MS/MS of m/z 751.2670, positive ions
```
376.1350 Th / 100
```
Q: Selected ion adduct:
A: [2M+H]+
Q: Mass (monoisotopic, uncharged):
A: 375.1282
Q: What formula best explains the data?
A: C20H19F2NO4
Q: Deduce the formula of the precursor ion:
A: C40H39F4N2O8+
Q: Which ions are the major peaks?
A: 376.1350 C20H20F2NO4+
Q: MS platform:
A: Bruker timsTOF Pro 2
Q: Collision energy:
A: 20 eV
Q: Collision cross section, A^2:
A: 277.5
